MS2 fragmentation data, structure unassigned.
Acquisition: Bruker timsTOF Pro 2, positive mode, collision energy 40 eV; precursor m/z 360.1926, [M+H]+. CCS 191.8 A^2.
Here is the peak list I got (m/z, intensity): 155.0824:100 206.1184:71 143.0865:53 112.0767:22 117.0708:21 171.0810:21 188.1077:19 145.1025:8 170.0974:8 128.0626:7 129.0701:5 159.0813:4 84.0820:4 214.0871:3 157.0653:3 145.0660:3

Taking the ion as [M+H]+, the neutral mass is 360.1926 - 1.0073 = 359.1853 Da.
10 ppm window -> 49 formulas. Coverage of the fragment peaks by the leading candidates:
C12H25N9O2S +0.4 ppm, 91%
C19H25N3O4 +2.3 ppm, 100%
C13H26N7O3P +5.1 ppm, 90%
C12H22FN9O3 +6.6 ppm, 91%
C14H23F2N7O2 -7.8 ppm, 98%
C19H25N3O4 (+2.3 ppm, RDBE 9) gives the best fit to the product ions.
Explained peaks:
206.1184 C12H16NO2+, loss of C7H10N2O2
188.1077 C12H14NO+, loss of C7H12N2O3
171.0810 C12H11O+, loss of C7H15N3O3
155.0824 C7H11N2O2+, loss of C12H15NO2
143.0865 C11H11+, loss of C8H15N3O4
117.0708 C9H9+, loss of C10H17N3O4
112.0767 C6H10NO+, loss of C13H16N2O3
Substructure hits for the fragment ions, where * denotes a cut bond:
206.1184 *N1CCC(c2ccccc2C(=O)O)CC1
155.0824 *C(=O)NCC1CCCNC1=O
112.0767 *CC1CCCNC1=O
Structure: O=C(O)c1ccccc1C1CCN(C(=O)NCC2CCCNC2=O)CC1 (C19H25N3O4).
